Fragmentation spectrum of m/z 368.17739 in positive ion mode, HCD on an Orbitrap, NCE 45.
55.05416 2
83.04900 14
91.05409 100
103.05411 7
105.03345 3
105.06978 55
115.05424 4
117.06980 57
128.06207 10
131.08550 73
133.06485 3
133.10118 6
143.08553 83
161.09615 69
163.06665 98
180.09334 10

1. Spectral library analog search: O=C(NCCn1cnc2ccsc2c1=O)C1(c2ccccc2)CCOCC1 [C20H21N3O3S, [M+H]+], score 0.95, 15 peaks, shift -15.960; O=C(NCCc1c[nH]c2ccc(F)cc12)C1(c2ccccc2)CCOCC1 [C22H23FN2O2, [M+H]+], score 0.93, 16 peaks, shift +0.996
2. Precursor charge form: [M+H]+
3. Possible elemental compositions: C23H26ClNO (-0.5 ppm), C21H22FN3O2 (+1.4 ppm), C13H23F6N3O2 (+1.8 ppm); 31 CHNOPSFCl formulas within 5 ppm
4. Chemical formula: C21H22FN3O2
5. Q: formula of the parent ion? C21H23FN3O2+
6. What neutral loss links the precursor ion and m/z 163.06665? C12H15NO2
7. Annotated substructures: amide, benzene ring, imidazole, aryl fluoride
8. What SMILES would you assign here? Cn1c(CNC(=O)C2(c3ccccc3)CCOCC2)nc2cc(F)ccc21
9. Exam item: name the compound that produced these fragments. N-[(5-fluoro-1-methyl-1H-1,3-benzodiazol-2-yl)methyl]-4-phenyloxane-4-carboxamide
